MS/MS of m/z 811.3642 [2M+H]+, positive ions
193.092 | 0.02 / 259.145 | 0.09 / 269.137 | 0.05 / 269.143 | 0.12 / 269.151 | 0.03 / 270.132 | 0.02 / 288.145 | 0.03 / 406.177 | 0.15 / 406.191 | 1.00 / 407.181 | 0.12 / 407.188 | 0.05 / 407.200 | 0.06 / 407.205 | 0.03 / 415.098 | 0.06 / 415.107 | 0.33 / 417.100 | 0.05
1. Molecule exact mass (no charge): 405.1801
2. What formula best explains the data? C22H23N5O3
3. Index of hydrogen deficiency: 14
4. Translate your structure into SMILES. [O-][N+](=O)c1ccc(CCN2CC3CCCC3(c3nc(-c4cccnc4)no3)C2)cc1
5. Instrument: Bruker timsTOF Pro 2
6. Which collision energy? stepped 20/40/60 eV
7. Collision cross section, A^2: 278.9
